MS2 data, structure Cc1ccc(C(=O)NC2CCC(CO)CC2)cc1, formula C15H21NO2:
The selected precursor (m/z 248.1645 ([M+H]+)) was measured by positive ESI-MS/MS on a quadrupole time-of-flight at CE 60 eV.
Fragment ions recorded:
91.055   100 C7H7+
77.039   29 C6H5+
119.050   18 C8H7O+
93.070   11 C7H9+
95.087   5 C7H11+
